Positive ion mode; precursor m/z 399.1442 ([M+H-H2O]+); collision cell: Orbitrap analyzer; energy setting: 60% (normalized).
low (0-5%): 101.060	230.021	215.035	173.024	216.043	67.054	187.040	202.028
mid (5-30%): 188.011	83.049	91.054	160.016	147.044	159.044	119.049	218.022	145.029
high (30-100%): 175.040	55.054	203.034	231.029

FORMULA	C22H24O8
PRECURSOR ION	C22H23O7+
CLASS	Furanocoumarins
GROUPS	ester, alcohol, methoxy, benzene ring, furan
SMILES	CC=C(C)C(=O)OC(COc1c2occc2c(OC)c2ccc(=O)oc12)C(C)(C)O
